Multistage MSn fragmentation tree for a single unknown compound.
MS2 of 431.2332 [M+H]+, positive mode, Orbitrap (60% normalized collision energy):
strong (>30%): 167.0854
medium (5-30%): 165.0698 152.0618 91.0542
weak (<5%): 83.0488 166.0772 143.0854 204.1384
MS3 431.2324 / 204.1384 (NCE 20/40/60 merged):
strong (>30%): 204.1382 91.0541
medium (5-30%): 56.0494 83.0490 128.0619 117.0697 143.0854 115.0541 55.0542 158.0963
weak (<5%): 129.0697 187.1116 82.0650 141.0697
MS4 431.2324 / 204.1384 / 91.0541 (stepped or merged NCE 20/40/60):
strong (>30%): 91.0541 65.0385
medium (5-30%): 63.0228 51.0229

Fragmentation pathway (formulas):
C27H31N2O3+, minus C14H13NO2 gives C13H18NO+, minus C6H11NO gives C7H7+
Q: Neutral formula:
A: C27H30N2O3
Q: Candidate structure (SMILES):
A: O=C(NCC(O)(c1ccccc1)C1CCOCC1)NC(c1ccccc1)c1ccccc1
